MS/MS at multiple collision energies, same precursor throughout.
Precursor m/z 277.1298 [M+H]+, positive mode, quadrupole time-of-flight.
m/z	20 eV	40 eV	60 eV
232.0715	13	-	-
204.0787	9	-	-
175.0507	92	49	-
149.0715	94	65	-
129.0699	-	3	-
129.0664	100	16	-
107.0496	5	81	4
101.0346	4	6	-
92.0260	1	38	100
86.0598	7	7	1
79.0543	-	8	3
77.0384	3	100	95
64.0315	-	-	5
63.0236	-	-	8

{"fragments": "232.0715 C11H10N3O3+; 175.0507 C9H7N2O2+; 149.0715 C8H9N2O+; 107.0496 C7H7O+; 77.0384 C6H5+", "formula": "C13H16N4O3", "smiles": "CCNC(=O)CNc1nc(-c2cccc(OC)c2)no1"}
